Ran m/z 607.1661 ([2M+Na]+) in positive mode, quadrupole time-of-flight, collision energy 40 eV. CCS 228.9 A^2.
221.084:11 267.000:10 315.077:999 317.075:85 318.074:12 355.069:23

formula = C14H16N2O3S
fragments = 315.077 C14H16N2NaO3S+
